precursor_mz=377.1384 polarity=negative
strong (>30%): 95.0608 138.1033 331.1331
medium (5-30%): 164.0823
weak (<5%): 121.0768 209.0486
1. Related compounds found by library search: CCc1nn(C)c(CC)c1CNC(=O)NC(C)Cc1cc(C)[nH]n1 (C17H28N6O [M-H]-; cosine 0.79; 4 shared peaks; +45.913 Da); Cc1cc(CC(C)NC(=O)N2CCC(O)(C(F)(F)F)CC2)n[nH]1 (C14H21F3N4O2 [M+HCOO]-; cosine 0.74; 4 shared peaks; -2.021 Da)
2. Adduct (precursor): [M+HCOO]-
3. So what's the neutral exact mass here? 332.1404
4. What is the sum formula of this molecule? C17H21ClN4O
5. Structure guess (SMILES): Cc1cc(CC(C)NC(=O)NC2CCc3c(Cl)cccc32)n[nH]1
6. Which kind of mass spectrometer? Bruker timsTOF Pro 2
7. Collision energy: stepped 20/40/60 eV
8. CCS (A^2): 191.4
